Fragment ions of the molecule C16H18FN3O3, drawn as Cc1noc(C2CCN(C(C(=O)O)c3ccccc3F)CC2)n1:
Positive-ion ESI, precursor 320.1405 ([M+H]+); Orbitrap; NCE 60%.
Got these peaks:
strong (>30%): 97.0445 125.0394
medium (5-30%): 82.0648 109.0445 84.0805 95.0488 112.0753 56.0492
